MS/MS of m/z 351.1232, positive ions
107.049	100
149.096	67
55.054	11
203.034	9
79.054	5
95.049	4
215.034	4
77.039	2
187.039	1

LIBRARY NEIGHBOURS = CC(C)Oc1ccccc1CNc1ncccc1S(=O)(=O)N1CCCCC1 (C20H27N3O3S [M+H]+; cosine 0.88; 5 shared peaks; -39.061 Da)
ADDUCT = [M+H]+
CANDIDATE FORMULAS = C16H21F3O3S (-1.2 ppm), C21H18O5 (+1.4 ppm), C9H25Cl2N6O2P (+1.6 ppm), C11H19FN6O4S (-3.8 ppm), C12H24ClFO8 (+4.4 ppm); 46 CHNOPSFCl formulas within 5 ppm
FORMULA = C21H18O5
PRECURSOR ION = C21H19O5+
FRAGMENTS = 203.034 C11H7O4+; 149.096 C10H13O+; 107.049 C7H7O+; 79.054 C6H7+; 55.054 C4H7+
CLASS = Phenylpropanoids and polyketides > Coumarins and derivatives > Furanocoumarins
SMILES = O=c1ccc2c(OCCCCOc3ccccc3)c3ccoc3cc2o1
NAME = 5-(4-Phenoxybutoxy)psoralen
INSTRUMENT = Orbitrap ID-X
COLLISION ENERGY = NCE 30
